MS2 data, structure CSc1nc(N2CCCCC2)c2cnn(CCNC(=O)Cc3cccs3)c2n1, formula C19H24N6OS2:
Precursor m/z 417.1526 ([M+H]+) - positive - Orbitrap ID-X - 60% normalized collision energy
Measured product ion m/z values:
mz,intensity,formula
44.049,2,C2H6N+
97.010,25,C5H5S+
125.005,3,C6H5OS+
168.047,15,C8H10NOS+
220.119,12,
250.112,100,C11H16N5S+
276.128,19,C13H18N5S+
293.154,8,C13H21N6S+
